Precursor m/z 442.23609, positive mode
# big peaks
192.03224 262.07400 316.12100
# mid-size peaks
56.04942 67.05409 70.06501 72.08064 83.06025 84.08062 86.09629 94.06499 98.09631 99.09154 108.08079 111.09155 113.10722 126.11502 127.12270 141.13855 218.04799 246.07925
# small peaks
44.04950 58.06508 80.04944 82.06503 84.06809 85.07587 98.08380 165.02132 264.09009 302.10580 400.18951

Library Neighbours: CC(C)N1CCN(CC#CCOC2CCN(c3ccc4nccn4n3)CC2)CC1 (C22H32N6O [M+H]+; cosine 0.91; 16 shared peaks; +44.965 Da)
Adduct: [M+H]+
Neutral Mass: 441.2295
Formula: C24H32ClN5O
Groups: tertiary amine, benzene ring, piperidine, piperazine, pyrimidine, aryl chloride, alkyne
Smiles: CC(C)N1CCN(CC#CCOC2CCN(c3ncnc4ccc(Cl)cc34)CC2)CC1
Instrument: Orbitrap ID-X
Collision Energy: 60% (normalized)
